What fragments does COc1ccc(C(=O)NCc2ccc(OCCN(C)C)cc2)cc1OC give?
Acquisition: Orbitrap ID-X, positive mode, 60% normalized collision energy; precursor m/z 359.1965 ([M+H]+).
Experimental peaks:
#MZ, int
165.0544, 0.046
72.0805, 1.000
70.0648, 0.058
44.0493, 0.072
42.0337, 0.031
